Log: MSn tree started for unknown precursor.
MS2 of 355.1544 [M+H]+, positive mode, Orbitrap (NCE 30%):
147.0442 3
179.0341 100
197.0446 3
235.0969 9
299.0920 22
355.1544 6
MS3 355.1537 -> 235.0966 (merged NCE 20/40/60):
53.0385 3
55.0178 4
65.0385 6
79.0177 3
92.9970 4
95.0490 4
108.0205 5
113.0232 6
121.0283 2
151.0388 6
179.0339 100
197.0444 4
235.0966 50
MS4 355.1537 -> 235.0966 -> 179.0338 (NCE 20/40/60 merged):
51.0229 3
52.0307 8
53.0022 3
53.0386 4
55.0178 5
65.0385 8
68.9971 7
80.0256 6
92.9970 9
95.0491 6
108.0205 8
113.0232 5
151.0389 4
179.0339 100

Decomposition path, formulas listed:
C21H23O5+ -(C8H8O)-> C13H15O4+ -(C4H8)-> C9H7O4+
FORMULA: C21H22O5
SMILES: COc1cc(O)c(CC=C(C)C)c2c1C(=O)CC(c1ccc(O)cc1)O2
NAME: Isoxanthohumol(Sophora)
REPORTED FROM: Humulus lupulus, Sophora flavescens, Megaselia flavescens
